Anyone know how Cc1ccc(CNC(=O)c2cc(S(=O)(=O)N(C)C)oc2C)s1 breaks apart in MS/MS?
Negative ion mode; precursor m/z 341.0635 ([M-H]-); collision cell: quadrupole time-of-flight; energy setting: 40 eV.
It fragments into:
strong (>30%): 63.963 [O2S-] 64.971 [HO2S-] 108.013 [C2H6NO2S-]
medium (5-30%): 122.025 [C6H4NO2-]
weak (<5%): 78.011 [C5H2O-] 81.035 [C5H5O-] 134.025 [C7H4NO2-] 190.034 [C10H8NOS-] 232.044 [C12H10NO2S-]
